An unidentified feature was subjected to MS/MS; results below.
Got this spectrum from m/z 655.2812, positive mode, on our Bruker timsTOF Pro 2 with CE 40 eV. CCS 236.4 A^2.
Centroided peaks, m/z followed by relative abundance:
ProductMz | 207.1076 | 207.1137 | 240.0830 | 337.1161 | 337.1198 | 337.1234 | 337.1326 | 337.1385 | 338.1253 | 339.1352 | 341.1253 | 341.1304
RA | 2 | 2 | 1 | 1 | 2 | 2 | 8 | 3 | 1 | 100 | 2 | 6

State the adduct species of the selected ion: [2M+Na]+. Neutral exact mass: 316.1457. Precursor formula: C28H48N4NaO8S2+. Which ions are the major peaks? 339.1352 C14H24N2NaO4S+. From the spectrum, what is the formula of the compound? C14H24N2O4S. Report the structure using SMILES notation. CC(=O)N1CCN(C(=O)C(C)S(=O)(=O)C2CCCC2)CC1. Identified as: 1-(4-acetylpiperazin-1-yl)-2-(cyclopentanesulfonyl)propan-1-one.
